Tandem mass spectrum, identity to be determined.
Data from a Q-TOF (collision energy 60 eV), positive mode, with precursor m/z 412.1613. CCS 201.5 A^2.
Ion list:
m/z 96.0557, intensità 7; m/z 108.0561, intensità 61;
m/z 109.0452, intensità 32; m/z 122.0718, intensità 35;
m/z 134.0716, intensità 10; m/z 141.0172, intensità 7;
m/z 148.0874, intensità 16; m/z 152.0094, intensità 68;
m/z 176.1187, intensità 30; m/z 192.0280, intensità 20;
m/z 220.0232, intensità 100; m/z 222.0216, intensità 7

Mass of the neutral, [M+H]+ basis: 412.1613 - 1.0073 = 411.1540 Da
Elemental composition C21H22FN5OS (+2.7 ppm, RDBE 13), picked from 140 formulas within 10 ppm.
Product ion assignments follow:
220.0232 C11H7FNOS+, loss of C10H16N4
192.0280 C10H7FNS+, loss of C11H16N4O
176.1187 C10H14N3+, loss of C11H9FN2OS
148.0874 C8H10N3+, loss of C13H13FN2OS
134.0716 C7H8N3+, loss of C14H15FN2OS
122.0718 C6H8N3+, loss of C15H15FN2OS
109.0452 C7H6F+, loss of C14H17N5OS; fluorobenzyl
108.0561 C5H6N3+, loss of C16H17FN2OS
96.0557 C4H6N3+, loss of C17H17FN2OS
Assign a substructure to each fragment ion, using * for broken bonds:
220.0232 *C(=O)c1csc(Cc2ccccc2F)n1
192.0280 *c1csc(Cc2ccccc2F)n1
176.1187 *CC1CCN(c2ncccn2)CC1
148.0874 *CCN(CC*)c1ncccn1
Formula C21H22FN5OS - structure C1CC(CNC(=O)c2csc(Cc3ccccc3F)n2)CCN1c1ncccn1.
